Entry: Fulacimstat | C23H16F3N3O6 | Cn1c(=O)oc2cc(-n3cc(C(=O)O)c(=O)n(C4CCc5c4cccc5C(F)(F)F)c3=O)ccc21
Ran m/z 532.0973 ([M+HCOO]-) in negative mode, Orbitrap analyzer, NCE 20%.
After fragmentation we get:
strong (>30%): 215.046
medium (5-30%): 442.101 [C22H15F3N3O4-]
